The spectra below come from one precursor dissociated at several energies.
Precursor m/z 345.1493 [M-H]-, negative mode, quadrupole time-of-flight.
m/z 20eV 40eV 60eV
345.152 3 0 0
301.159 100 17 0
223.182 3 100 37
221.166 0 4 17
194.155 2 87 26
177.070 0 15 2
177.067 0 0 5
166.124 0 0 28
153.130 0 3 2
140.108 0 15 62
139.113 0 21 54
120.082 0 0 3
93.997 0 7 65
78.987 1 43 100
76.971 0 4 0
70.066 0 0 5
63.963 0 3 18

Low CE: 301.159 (C14H25N2O3S-) most intense. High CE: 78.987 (CH3O2S-) most intense.
Candidate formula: C15H26N2O5S. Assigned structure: CS(=O)(=O)N1CCC(NC(=O)C2(C(=O)O)CCCCCC2)CC1.
